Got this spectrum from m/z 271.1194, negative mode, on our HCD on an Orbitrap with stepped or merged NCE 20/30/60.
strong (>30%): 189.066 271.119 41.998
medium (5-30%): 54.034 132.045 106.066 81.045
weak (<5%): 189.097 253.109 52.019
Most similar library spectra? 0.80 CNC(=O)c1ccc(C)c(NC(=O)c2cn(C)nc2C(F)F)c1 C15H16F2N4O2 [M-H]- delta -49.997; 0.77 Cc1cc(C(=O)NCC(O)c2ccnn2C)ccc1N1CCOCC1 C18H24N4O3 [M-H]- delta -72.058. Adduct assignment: [M-H]-. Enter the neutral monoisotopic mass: 272.1273. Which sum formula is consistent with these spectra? C14H16N4O2. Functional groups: amide; benzene ring; pyrazole. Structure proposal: Cn1nccc1C(=O)Nc1cc(C(=O)NC)ccc1C.
